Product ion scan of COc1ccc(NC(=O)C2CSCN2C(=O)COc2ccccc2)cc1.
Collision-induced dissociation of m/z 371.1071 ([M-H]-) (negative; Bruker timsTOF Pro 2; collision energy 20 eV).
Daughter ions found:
'93.035': 100 C6H5O-
'191.083': 17 C10H11N2O2-
'193.022': 2
'208.044': 33 C10H10NO2S-
'231.078': 59 C12H11N2O3-
'237.070': 31 C11H13N2O2S-
'248.040': 3 C12H10NO3S-
'325.119': 3 C18H17N2O4-
'371.108': 22 C19H19N2O4S-
Collision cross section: 191.1
